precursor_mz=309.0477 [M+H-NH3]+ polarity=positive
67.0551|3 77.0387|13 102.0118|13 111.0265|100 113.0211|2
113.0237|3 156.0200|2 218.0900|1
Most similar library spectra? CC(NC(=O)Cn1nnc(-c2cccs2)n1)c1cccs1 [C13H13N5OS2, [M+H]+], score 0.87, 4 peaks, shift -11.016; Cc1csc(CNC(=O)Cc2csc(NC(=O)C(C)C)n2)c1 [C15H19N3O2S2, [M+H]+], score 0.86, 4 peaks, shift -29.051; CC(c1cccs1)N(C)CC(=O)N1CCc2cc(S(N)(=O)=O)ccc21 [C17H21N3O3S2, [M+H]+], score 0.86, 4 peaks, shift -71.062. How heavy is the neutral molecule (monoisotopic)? 325.0667. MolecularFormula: C12H15N5O2S2. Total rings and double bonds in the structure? 8. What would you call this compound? [3-({4-[2-(thiophen-2-yl)ethyl]-4H-1,2,4-triazol-3-yl}sulfanyl)propanoyl]urea. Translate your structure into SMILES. NC(=O)NC(=O)CCSc1nncn1CCc1cccs1. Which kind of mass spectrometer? Bruker timsTOF Pro 2. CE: 40 eV. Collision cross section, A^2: 160.6.
